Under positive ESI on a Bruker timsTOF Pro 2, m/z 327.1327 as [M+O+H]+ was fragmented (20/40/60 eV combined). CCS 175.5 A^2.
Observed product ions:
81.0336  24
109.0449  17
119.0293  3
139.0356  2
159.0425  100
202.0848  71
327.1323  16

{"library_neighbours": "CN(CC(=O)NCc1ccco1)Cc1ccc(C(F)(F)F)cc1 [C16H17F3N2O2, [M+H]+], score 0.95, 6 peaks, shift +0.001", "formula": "C18H18N2O3", "fragments": "202.0848 C12H12NO2+; 159.0425 C10H7O2+; 81.0336 C5H5O+", "smiles": "O=C(c1cccc2c1OCO2)N1CCC(Cc2ccncc2)C1"}
